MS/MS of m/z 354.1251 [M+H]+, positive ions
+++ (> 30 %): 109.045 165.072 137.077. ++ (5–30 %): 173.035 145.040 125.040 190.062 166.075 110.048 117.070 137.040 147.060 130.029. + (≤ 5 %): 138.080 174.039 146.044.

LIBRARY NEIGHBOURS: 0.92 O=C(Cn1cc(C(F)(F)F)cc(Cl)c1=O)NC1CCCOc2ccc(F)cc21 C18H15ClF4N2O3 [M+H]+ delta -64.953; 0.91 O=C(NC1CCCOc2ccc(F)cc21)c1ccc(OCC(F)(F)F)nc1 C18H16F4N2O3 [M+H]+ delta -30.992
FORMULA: C19H16FN3O3
FRAGMENTS: 173.035 C9H5N2O2+, 165.072 C10H10FO+, 145.040 C8H5N2O+, 137.077 C9H10F+, 109.045 C7H6F+
RDBE: 13
GROUPS: amide; benzene ring; aryl fluoride
SMILES: c12ccccc1c(=O)[nH]nc2C(=O)NC1CCCOc2ccc(F)cc21
INSTRUMENT: Bruker timsTOF Pro 2
COLLISION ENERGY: 40 eV
CCS: 181.2
